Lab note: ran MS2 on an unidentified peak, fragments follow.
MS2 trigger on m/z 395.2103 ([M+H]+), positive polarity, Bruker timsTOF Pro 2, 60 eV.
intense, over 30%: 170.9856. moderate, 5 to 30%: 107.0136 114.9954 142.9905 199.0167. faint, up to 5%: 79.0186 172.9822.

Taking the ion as [M+H]+, the neutral mass is 395.2103 - 1.0073 = 394.2030 Da.
Accurate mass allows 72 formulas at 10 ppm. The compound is C21H31ClN2O3 (+1.8 ppm, 7 rings plus double bonds).
Observed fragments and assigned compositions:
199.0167 C9H8ClO3+, loss of C12H24N2
79.0186 C5H3O+, loss of C16H29ClN2O2
Which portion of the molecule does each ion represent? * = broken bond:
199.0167 *Oc1c(Cl)cc(C(*)=O)cc1OCC
The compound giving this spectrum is 1-(3-chloro-5-ethoxy-4-propoxybenzoyl)-4-(pyrrolidin-3-yl)piperidine, C21H31ClN2O3, SMILES CCCOc1c(Cl)cc(C(=O)N2CCC(C3CCNC3)CC2)cc1OCC.
